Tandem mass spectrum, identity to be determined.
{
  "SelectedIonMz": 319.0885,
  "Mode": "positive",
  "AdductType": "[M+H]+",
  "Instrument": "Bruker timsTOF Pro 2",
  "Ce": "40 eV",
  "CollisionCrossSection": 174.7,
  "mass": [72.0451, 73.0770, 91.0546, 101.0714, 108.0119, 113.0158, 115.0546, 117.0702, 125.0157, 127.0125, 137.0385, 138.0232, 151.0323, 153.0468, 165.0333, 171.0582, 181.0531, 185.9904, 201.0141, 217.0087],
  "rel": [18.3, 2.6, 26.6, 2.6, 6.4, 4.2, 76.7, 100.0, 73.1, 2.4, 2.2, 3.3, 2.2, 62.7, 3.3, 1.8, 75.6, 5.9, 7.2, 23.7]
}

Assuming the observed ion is [M+H]+, M is 319.0885 - 1.0073 = 318.0812 Da.
Mass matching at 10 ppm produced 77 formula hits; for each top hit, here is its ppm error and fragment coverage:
C13H19ClN2O3S +2.3 ppm, 100%
C12H19N2O4PS +2.9 ppm, 100%
C9H12F2N8OS -3.3 ppm, 100%
C13H19ClN2O3S and C12H19N2O4PS explain the fragments about equally well. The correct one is C13H19ClN2O3S (+2.3 ppm, RDBE 5).
Product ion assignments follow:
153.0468 C9H10Cl+, loss of C4H10N2O3S
125.0157 C7H6Cl+, loss of C6H14N2O3S; chlorobenzyl
117.0702 C9H9+, loss of C4H11ClN2O3S
115.0546 C9H7+, loss of C4H13ClN2O3S
91.0546 C7H7+, loss of C6H13ClN2O3S; benzyl/tropylium
Q: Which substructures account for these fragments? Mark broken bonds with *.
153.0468 *c1cc(C(C)C)ccc1Cl
117.0702 *c1ccc(C(C)C)cc1*
115.0546 *c1ccc(C(C)C)cc1*
Hence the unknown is CC(C)c1ccc(Cl)c(S(=O)(=O)NCC(=O)N(C)C)c1, corresponding to C13H19ClN2O3S.
